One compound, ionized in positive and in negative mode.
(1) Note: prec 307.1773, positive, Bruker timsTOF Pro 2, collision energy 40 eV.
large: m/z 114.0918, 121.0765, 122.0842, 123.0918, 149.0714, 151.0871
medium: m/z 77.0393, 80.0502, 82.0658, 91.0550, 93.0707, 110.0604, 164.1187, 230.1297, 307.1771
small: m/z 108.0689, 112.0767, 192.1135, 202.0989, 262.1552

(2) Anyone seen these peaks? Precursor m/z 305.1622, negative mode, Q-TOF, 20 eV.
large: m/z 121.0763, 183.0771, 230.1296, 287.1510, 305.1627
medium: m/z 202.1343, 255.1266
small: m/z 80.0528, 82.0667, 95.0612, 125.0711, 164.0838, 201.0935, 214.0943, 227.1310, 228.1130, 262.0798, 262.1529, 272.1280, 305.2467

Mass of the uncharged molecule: 306.1700 from 307.1773 as [M+H]+, 306.1695 from 305.1622 as [M-H]-.
So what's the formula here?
C15H22N4O3
Assigned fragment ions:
from the [M+H]+ precursor, 151.0871 C8H11N2O+; 149.0714 C8H9N2O+; 122.0842 C7H10N2+; 121.0765 C7H9N2+; 114.0918 C6H12NO+
Propose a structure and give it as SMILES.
CCc1nnc(C)cc1C(=O)N1CCCC1(COC)C(N)=O
